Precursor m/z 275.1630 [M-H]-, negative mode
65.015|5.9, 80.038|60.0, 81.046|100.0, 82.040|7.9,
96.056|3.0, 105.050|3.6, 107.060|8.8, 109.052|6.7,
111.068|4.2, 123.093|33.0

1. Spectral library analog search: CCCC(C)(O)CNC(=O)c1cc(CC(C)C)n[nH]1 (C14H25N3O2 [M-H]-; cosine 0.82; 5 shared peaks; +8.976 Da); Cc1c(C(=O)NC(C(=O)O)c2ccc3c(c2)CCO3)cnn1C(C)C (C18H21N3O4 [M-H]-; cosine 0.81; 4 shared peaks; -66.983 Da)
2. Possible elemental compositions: C13H20N6O (+1.5 ppm), C12H25ClN4O (-5.1 ppm), C15H26F2S (-7.4 ppm), C17H24O3 (-8.2 ppm), C15H29ClS (+8.8 ppm); 12 CHNOPSFCl formulas within 10 ppm
3. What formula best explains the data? C13H20N6O
4. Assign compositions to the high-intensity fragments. 123.093 C7H11N2-; 81.046 C4H5N2-; 80.038 C4H4N2-
5. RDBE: 7
6. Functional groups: amide; pyrazole
7. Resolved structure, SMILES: Cc1nnc(CNC(=O)c2cc(CC(C)C)n[nH]2)n1C
8. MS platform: Bruker timsTOF Pro 2
9. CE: 60 eV
10. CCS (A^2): 174.1
